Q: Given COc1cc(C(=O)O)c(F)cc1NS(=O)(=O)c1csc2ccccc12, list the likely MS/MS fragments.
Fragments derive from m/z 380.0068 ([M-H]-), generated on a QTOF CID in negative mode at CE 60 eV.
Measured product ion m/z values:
|| # || Peak m/z || intensity ||
|| 1 || 133.0121 || 100 ||
|| 2 || 256.0237 || 19 ||
|| 3 || 212.0519 || 18 ||
|| 4 || 208.0226 || 16 ||
|| 5 || 240.0283 || 7 ||
|| 6 || 236.0168 || 7 ||
|| 7 || 252.0111 || 4 ||
|| 8 || 196.9726 || 2 ||
